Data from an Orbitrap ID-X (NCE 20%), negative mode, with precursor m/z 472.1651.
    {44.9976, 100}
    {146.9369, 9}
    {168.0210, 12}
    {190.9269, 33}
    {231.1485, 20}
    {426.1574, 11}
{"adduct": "[M+HCOO]-", "neutral_mass": "427.1663", "formula": "C23H26ClN3O3", "fragments": "426.1574 C23H25ClN3O3-", "neutral_losses": "CH2O2 (formic acid from the adduct) to 426.1574", "class": "Organoheterocyclic compounds > Benzoxazines", "groups": "amide; urea; benzene ring; piperidine; aryl chloride", "smiles": "CC(NC(=O)C1CCN(C(=O)N2CCOc3ccc(Cl)cc32)CC1)c1ccccc1", "name": "1-(6-CHLORO-3,4-DIHYDRO-2H-1,4-BENZOXAZINE-4-CARBONYL)-N-(1-PHENYLETHYL)PIPERIDINE-4-CARBOXAMIDE"}
